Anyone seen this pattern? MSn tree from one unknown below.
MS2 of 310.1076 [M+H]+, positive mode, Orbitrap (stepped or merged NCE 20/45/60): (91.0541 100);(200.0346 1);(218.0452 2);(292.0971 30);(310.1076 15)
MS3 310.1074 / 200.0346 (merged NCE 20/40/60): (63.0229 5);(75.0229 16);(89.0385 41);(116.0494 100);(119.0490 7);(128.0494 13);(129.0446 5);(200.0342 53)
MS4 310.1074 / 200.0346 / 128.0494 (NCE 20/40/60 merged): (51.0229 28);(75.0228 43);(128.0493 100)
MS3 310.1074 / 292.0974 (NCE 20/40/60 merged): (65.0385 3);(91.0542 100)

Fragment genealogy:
C18H16NO4+, minus C7H10O gives C11H6NO3+, minus C2O3 gives C9H6N+
C18H16NO4+, minus H2O gives C18H14NO3+
Formula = C18H15NO4
Name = 7ACC2
Smiles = c1ccccc1CN(C)c1ccc2cc(C(=O)O)c(=O)oc2c1
